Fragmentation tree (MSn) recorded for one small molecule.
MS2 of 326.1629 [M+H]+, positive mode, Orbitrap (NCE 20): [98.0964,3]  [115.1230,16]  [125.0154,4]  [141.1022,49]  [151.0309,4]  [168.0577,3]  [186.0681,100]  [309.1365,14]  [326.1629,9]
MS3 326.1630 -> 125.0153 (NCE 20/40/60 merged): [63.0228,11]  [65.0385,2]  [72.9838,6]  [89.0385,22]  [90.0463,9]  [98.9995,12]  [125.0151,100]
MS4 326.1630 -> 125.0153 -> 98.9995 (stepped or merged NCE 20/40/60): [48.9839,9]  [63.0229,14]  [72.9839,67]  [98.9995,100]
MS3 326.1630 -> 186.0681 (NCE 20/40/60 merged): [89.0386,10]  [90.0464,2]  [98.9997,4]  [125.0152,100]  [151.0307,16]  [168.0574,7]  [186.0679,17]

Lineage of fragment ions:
C16H25ClN3O2+ -(C9H19N3O2)-> C7H6Cl+ -(C2H2)-> C5H4Cl+
C16H25ClN3O2+ -(C7H12N2O)-> C9H13ClNO+
1. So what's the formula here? C16H24ClN3O2
2. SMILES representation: NC1CCCC1CNC(=O)NCC(CO)c1ccc(Cl)cc1
